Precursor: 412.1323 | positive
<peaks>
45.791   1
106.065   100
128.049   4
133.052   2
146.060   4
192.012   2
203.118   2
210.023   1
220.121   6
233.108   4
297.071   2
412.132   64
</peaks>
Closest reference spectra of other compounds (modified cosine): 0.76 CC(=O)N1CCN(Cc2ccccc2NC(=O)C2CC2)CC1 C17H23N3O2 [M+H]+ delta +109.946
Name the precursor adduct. [M+H]+
Formulas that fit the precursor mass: C21H21N3O4S (-0.6 ppm), C14H21N9O2S2 (-2.3 ppm), C13H25F3NO8P (-4.8 ppm), C26H18FNO3 (-5.0 ppm); 90 CHNOPSFCl formulas within 5 ppm
From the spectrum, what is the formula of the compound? C21H21N3O4S
Top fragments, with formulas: 220.121 C12H16N2O2+, 146.060 C9H8NO+, 128.049 C9H6N+, 106.065 C7H8N+
What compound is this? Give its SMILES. O=C(Cc1ccc(NS(=O)(=O)c2cccc3cccnc23)cc1)N1CCOCC1
Instrument: Orbitrap ID-X
Energy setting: merged NCE 20/45/60
